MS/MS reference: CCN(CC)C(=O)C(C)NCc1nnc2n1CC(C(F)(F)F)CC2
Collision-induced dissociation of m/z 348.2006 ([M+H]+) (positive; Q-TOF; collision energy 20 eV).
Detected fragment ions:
high:
247.117 [C10H14F3N4+]
mid:
86.097 [C5H12N+]; 157.134 [C8H17N2O+]; 192.075 [C7H9F3N3+]; 275.112 [C11H14F3N4O+]; 348.201 [C15H25F3N5O+]
